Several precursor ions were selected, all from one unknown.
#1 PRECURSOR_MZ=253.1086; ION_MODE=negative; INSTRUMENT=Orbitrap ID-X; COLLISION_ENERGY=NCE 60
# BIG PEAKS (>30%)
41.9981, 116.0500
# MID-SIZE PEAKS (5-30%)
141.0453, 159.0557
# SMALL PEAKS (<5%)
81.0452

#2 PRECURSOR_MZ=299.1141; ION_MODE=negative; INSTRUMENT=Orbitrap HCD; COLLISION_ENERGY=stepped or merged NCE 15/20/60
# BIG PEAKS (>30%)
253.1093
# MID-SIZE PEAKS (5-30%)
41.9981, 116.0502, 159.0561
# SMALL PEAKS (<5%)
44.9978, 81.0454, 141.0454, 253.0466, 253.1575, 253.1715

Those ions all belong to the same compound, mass 254.1159 from 253.1086 as [M-H]-; 254.1159 from 299.1141 as [M+HCOO]-.
1. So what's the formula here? C14H14N4O
2. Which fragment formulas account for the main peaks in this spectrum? from the [M-H]- precursor, 159.0557 C9H7N2O-, 141.0453 C9H5N2-, 116.0500 C8H6N-, 41.9981 CNO-
3. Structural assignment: Cc1cc(CNC(=O)c2cc3ccccc3[nH]2)n[nH]1
